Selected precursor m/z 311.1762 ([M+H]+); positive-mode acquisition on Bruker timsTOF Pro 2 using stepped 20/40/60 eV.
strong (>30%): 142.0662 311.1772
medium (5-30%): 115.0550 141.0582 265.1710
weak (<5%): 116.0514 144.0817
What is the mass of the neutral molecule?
310.1681
Formula:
C19H22N2O2
Compound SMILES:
O=C(O)C1CC2CCCCC2N1Cc1cccc2cccnc12
